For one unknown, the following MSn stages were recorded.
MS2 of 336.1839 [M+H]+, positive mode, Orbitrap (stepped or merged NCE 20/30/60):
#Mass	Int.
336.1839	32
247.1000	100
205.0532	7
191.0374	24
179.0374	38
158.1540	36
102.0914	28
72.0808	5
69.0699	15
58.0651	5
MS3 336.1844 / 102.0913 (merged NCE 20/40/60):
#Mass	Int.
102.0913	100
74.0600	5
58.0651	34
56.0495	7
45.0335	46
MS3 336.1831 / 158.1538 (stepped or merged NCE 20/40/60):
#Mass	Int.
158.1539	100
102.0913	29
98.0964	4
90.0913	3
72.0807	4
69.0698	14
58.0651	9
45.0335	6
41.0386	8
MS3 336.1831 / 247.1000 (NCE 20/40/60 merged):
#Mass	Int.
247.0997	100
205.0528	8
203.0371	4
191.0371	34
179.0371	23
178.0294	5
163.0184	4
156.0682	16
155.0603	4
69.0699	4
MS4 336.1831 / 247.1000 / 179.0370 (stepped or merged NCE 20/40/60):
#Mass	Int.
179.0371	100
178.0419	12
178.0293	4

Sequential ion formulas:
C18H27ClN3O+, minus C13H15ClN2 gives C5H12NO+
C18H27ClN3O+, minus C9H7ClN2 gives C9H20NO+
C18H27ClN3O+, minus C4H11NO gives C14H16ClN2+, minus C5H8 gives C9H8ClN2+
Give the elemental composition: C18H26ClN3O
What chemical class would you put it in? Aminoquinolines and derivatives
Can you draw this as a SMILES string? OCCN(CC)CCCC(C)Nc1ccnc2cc(Cl)ccc12
Name: Hydroxychloroquine
